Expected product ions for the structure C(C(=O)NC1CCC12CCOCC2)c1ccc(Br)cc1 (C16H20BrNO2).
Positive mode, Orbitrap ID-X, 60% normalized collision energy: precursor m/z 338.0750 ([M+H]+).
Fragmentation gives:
pk 43.0176 4 C2H3O+
pk 53.0383 3 C4H5+
pk 55.0540 21 C4H7+
pk 65.0382 2 C5H5+
pk 67.0539 13 C5H7+
pk 69.0695 2 C5H9+
pk 79.0539 70 C6H7+
pk 81.0695 100 C6H9+
pk 83.0488 8 C5H7O+
pk 91.0539 13 C7H7+
pk 93.0696 2 C7H9+
pk 95.0488 3 C6H7O+
pk 95.0852 11 C7H11+
pk 105.0695 5 C8H9+
pk 107.0852 8 C8H11+
pk 109.0645 3 C7H9O+
pk 125.0959 3 C8H13O+
pk 168.9648 76 C7H6Br+
pk 213.9864 3 C8H9BrNO+
